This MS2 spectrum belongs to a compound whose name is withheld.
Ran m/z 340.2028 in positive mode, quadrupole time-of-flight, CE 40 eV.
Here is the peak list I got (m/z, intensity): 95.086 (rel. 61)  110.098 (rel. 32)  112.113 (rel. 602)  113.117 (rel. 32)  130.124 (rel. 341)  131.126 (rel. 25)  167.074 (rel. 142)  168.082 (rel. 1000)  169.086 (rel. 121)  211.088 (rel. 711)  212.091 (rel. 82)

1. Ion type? [M+H]+
2. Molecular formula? C20H25N3O2
3. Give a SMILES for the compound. CC1CN(C(=O)NCc2cccc(-c3ccccn3)c2)CC(C)(C)O1
4. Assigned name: 2,2,6-trimethyl-N-{[3-(pyridin-2-yl)phenyl]methyl}morpholine-4-carboxamide
